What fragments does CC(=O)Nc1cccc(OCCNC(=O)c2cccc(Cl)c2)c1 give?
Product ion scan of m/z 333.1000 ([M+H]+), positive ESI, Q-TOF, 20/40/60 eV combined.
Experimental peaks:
# 30-100%
138.9952 [C7H4ClO+] / 182.0371 [C9H9ClNO+]
# 5-30%
110.0604 [C6H8NO+] / 111.0001 [C6H4Cl+]
# 0-5%
291.0892 [C15H16ClN2O2+] / 333.1000 [C17H18ClN2O3+]
Collision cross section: 169.0
